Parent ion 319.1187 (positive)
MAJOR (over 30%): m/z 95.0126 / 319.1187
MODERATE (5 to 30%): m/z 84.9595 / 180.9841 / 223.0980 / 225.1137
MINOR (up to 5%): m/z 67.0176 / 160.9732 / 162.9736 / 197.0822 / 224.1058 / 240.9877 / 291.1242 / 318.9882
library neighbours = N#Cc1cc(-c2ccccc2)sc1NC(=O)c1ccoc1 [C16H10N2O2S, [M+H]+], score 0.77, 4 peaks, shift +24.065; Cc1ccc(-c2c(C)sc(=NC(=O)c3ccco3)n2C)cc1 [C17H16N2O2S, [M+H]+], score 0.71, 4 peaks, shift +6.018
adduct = [M+H]+
formula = C18H14N4O2
fragments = 225.1137 C13H13N4+; 223.0980 C13H11N4+; 95.0126 C5H3O2+
groups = amide, nitrile, benzene ring, furan, imidazole
name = 3-[8-(FURAN-3-CARBONYL)-5H,6H,7H,8H-IMIDAZO[1,2-A]PYRIMIDIN-2-YL]BENZONITRILE
smiles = N#Cc1cccc(-c2cn3c(n2)N(C(=O)c2ccoc2)CCC3)c1
instrument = Orbitrap ID-X
collision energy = merged NCE 20/45/60
